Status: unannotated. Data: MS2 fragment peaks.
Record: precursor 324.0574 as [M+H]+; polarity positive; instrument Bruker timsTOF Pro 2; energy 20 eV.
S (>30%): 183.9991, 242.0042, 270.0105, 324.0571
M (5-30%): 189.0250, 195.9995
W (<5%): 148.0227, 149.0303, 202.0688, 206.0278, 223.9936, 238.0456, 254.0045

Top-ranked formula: C14H14ClN3O2S. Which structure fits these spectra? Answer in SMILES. O=C(COCC1CC1)Nc1cccc(-c2nnsc2Cl)c1.
